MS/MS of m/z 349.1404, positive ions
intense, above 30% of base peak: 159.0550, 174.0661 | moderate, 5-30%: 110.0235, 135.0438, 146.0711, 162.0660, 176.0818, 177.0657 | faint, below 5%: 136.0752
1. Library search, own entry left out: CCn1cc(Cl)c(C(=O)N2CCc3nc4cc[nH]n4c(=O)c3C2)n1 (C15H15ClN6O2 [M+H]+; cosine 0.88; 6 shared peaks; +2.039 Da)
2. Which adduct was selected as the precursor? [M+H]+
3. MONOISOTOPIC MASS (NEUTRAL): 348.1335
4. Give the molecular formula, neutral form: C18H16N6O2
5. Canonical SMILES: Cn1nc(C(=O)N2CCc3nc4cc[nH]n4c(=O)c3C2)c2ccccc21
6. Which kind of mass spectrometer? Orbitrap ID-X
7. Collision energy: NCE 30%
